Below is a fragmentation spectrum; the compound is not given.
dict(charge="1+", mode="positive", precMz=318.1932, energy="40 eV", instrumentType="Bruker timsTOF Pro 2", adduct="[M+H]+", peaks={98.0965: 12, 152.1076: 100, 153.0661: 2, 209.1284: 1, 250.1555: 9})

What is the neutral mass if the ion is [M+H]+? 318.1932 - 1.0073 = 317.1859 Da.
Filtering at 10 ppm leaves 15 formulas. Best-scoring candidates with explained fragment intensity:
C13H24FN5O3 -1.2 ppm, 93%
C16H23N5O2 +2.4 ppm, 100%
C14H28N3O3P -2.9 ppm, 93%
C11H24ClN9 +5.1 ppm, 100%
Coverage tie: C16H23N5O2 and C11H24ClN9. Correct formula C16H23N5O2, mass error +2.4 ppm, RDBE 8.
Subformula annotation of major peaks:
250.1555 C13H20N3O2+, loss of C3H4N2
152.1076 C9H14NO+, loss of C7H10N4O
98.0965 C6H12N+, loss of C10H12N4O2
Pretty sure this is Cc1noc(CCCC(=O)N2CCCCC2Cn2cccn2)n1 - formula checks out as C16H23N5O2.
